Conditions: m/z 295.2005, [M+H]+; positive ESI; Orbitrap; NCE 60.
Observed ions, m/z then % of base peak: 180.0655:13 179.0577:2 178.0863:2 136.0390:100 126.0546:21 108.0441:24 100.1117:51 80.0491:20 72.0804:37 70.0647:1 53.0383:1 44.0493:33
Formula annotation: C16H26N2O3
Functional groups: ester; tertiary amine; aniline nitrogen; benzene ring
Deduced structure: CCCOc1ccc(C(=O)OCCN(CC)CC)cc1N
Compound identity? proparacaine
